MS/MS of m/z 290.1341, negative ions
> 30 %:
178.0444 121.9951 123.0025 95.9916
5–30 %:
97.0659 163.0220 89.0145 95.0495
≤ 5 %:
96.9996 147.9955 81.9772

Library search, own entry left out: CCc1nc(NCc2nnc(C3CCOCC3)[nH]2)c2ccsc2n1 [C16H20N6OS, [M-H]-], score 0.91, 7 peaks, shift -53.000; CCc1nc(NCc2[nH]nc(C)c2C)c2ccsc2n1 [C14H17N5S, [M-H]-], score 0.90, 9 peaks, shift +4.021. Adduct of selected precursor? [M-H]-. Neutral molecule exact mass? 291.1405. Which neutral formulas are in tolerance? C15H21N3OS (+2.9 ppm), C7H17F4N7O (-5.8 ppm), C12H25N3OS2 (-8.7 ppm), C16H22NO2P (+8.8 ppm); 21 CHNOPSFCl formulas within 10 ppm. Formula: C15H21N3OS. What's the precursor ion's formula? C15H20N3OS-. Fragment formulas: 178.0444 C8H8N3S-; 97.0659 C6H9O-; 95.0495 C6H7O-. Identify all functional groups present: alcohol, thiophene, pyrimidine. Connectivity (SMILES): CCc1nc(NCC2(CO)CCCC2)c2ccsc2n1. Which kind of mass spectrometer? Bruker timsTOF Pro 2. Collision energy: 60 eV. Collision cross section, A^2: 172.7.
